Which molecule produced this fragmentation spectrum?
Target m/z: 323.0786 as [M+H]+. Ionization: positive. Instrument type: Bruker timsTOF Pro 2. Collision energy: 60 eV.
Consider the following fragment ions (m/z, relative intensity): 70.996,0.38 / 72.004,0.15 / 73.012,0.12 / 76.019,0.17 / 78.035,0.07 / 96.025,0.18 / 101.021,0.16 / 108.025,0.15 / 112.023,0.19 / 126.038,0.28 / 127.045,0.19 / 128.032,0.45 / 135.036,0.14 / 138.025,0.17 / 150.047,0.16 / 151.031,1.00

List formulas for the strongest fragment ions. 128.032 C6H4F2N+
Annotation, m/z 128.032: C6H4F2N+
Formula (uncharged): C14H12F2N4OS
In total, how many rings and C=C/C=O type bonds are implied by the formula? 10
Structural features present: pyridine; thiazole
Proposed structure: CCc1nc(C)c(-c2nc(-c3ccc(C(F)F)nc3)no2)s1
